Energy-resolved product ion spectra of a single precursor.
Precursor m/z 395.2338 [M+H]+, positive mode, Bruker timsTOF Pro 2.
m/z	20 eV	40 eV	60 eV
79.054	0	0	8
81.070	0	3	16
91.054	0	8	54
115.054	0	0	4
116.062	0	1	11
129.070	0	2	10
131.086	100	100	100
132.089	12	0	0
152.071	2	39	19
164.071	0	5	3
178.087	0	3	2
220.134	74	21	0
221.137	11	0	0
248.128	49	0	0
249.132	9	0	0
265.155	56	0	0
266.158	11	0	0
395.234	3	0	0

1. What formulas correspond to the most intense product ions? 265.155 C14H21N2O3+; 248.128 C14H18NO3+; 220.134 C13H18NO2+; 152.071 C8H10NO2+; 131.086 C10H11+; 116.062 C9H8+; 91.054 C7H7+; 81.070 C6H9+
2. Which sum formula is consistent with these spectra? C24H30N2O3
3. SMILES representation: C1(=O)C2CC=CCC2C(=O)N1C(CC(C)C)C(=O)NC1CCCc2ccccc21
